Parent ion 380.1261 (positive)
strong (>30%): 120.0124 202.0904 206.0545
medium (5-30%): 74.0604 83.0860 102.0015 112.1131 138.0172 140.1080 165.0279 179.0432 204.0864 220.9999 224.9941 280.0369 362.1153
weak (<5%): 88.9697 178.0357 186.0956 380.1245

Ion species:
[M+H]+
Formula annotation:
C15H20F3N3O3S
Assigned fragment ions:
362.1153 C15H19F3N3O2S+; 280.0369 C9H9F3N3O2S+; 120.0124 C3H6NO2S+
Contained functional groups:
amide; pyrimidine; trifluoromethyl
Molecule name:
N-cyclohexyl-2-{[4-hydroxy-6-(trifluoromethyl)pyrimidin-2-yl]methanesulfinyl}-N-methylacetamide
Predicted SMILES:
CN(C(=O)CS(=O)Cc1nc(O)cc(C(F)(F)F)n1)C1CCCCC1
Which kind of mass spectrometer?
Bruker timsTOF Pro 2
Energy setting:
stepped 20/40/60 eV
CCS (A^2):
179.6
